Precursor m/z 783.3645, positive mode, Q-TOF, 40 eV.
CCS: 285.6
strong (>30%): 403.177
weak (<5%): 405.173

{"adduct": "[2M+Na]+", "formula": "C20H29ClN2O3"}
